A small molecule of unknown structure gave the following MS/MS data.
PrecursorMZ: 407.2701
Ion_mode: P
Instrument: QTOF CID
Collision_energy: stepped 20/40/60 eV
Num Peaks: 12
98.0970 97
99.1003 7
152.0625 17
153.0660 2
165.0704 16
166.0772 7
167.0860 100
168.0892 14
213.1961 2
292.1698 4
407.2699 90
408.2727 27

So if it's [M+H]+, the molecule itself is 407.2701 - 1.0073 = 406.2628 Da.
Accurate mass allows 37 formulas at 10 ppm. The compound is C26H34N2O2 (+2.0 ppm, 11 rings plus double bonds).
Explaining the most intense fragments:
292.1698 C20H22NO+, loss of C6H13NO
167.0860 C13H11+, loss of C13H24N2O2
165.0704 C13H9+, loss of C13H26N2O2
98.0970 C6H12N+, loss of C20H23NO2
Annotation: CC1CN(CC2CCN(C(=O)C(c3ccccc3)c3ccccc3)CC2)CC(C)O1, C26H34N2O2
